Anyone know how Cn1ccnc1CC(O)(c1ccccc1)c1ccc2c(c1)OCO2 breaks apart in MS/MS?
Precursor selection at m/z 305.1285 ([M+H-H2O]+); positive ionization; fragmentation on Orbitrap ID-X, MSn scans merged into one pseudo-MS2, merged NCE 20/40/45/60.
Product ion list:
155.060 / 7% C10H7N2+
165.070 / 15% C13H9+
170.084 / 8% C11H10N2+
183.091 / 4% C12H11N2+
193.064 / 4% C14H9O+
214.074 / 8% C12H10N2O2+
247.123 / 9% C17H15N2+
305.128 / 100% C19H17N2O2+
